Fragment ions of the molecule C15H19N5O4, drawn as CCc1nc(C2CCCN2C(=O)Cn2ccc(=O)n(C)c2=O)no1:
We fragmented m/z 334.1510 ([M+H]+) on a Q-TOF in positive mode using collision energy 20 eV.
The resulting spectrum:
167.046,"100";
139.051,"42";
168.114,"28";
82.030,"5";
334.148,"4"
